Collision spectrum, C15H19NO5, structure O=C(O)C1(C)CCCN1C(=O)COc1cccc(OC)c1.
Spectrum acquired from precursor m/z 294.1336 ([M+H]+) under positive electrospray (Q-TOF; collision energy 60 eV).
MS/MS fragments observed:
- dominant: 77.0388 [C6H5+] 92.0258 [C6H4O+] 107.0495 [C7H7O+] 84.0811 [C5H10N+]
- intermediate: 109.0647 [C7H9O+] 79.0543 [C6H7+] 94.0415 [C6H6O+]
- minor: 112.0758 [C6H10NO+]
